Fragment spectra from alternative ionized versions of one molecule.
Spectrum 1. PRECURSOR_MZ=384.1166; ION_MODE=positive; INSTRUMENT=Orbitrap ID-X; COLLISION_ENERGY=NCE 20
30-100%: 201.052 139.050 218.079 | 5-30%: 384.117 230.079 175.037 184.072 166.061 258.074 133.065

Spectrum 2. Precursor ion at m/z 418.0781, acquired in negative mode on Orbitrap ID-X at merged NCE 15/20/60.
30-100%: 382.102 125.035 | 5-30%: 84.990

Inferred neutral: 383.1093 from 384.1166 as [M+H]+; 383.1087 from 418.0781 as [M+Cl]-
{"formula": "C17H16F3N3O4", "fragments": "from the [M+Cl]- precursor, 382.102 C17H15F3N3O4-, 84.990 CF3O-", "smiles": "COC(=O)c1cnn(CC(=O)NC2(c3ccc(OC(F)(F)F)cc3)CC2)c1"}
